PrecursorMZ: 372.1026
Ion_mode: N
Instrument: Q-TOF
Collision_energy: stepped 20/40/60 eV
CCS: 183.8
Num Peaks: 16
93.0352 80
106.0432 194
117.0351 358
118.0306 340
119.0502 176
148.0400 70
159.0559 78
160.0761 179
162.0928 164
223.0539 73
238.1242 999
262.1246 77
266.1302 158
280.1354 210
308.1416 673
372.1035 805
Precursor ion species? [M-H]-
What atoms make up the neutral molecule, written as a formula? C18H19N3O4S
Putative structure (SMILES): CC(=O)Nc1cccc(C(C)NS(=O)(=O)Cc2noc3ccccc23)c1
